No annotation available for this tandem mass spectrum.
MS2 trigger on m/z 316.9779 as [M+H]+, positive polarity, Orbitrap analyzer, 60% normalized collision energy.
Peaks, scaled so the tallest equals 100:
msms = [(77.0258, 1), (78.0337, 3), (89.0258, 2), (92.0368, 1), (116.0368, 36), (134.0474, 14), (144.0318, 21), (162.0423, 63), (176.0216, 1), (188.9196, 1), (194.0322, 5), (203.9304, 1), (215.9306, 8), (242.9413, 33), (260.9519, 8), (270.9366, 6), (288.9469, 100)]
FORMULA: C10H9IN2O2
SMILES: CCOC(=O)c1cn2cc(I)ccc2n1
